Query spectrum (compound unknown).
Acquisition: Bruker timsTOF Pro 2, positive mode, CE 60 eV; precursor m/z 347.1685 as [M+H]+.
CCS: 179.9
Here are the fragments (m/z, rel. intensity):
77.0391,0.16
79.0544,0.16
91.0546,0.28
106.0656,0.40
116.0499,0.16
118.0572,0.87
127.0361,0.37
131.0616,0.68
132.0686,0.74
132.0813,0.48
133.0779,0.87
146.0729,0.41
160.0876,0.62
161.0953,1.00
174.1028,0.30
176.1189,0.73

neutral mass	346.1605
diagnostic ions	91.0546 = benzyl/tropylium; 77.0391 = phenyl
formula	C18H20F2N4O
smiles	CN(C)c1ccc(C2CCCN2C(=O)Cc2ccc(F)cc2F)nn1
